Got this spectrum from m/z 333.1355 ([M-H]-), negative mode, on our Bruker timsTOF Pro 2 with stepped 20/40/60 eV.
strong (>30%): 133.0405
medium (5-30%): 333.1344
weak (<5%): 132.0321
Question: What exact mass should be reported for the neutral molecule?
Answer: 334.1430
Question: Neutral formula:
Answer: C19H18N4O2
Question: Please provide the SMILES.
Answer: N1(C2CC2)C(=O)CC(Nc2nc3ccccc3o2)C1c1cccnc1
